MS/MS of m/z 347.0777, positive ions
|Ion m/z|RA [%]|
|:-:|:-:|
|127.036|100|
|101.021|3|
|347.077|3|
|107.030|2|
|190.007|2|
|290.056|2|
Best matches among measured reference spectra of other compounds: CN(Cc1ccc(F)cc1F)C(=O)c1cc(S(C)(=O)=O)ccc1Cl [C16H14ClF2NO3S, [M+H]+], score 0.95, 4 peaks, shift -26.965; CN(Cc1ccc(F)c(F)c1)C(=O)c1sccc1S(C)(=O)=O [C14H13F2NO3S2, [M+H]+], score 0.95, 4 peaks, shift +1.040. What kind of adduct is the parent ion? [M+H]+. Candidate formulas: C16H12F2N4OS (+1.3 ppm), C17H21Cl2FS (-6.0 ppm), C15H20ClO5P (-9.4 ppm); 115 CHNOPSFCl formulas within 10 ppm. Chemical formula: C16H12F2N4OS. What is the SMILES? CN(Cc1ccc(F)cc1F)C(=O)c1csc(-c2cnccn2)n1. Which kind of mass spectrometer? Bruker timsTOF Pro 2. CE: stepped 20/40/60 eV. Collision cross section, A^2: 176.0.
